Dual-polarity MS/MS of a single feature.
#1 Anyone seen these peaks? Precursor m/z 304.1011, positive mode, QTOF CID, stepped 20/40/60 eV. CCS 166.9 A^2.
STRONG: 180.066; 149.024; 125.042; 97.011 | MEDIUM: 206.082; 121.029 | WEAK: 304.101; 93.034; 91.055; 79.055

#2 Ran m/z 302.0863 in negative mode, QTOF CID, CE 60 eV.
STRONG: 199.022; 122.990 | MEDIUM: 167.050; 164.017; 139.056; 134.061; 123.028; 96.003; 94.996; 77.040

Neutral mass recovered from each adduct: 303.0938 from 304.1011 as [M+H]+; 303.0936 from 302.0863 as [M-H]-.
Which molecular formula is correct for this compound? C16H17NO3S. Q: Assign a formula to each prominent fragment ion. from the [M+H]+ precursor, 180.066 C9H10NO3+; 149.024 C8H5O3+; 125.042 C7H9S+; 121.029 C7H5O2+; 97.011 C5H5S+. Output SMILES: CC(Cc1ccsc1)N(C)C(=O)c1cccc(C(=O)O)c1. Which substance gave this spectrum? 3-{methyl[1-(thiophen-3-yl)propan-2-yl]carbamoyl}benzoic acid.
